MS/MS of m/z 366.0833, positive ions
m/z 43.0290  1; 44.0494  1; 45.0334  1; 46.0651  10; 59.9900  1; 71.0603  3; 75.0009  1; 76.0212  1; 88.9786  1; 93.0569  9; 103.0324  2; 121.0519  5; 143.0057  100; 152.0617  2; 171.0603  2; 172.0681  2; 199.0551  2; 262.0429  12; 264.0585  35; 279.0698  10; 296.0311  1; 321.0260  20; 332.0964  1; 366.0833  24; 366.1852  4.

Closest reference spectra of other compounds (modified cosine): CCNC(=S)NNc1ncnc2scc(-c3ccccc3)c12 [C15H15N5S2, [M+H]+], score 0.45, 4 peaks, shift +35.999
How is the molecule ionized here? [M+H]+
State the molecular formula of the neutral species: C17H17ClFN3OS
Write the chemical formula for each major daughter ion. 321.0260 C15H11ClFN2OS+; 264.0585 C14H12ClFNO+; 262.0429 C14H10ClFNO+; 143.0057 C7H5ClF+; 46.0651 C2H8N+
What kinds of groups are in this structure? benzene ring; aryl fluoride; aryl chloride
In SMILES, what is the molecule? CCNC(=S)NN=Cc1cccc(OCc2c(F)cccc2Cl)c1
MS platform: Orbitrap ID-X
CE: NCE 20/30/60 merged
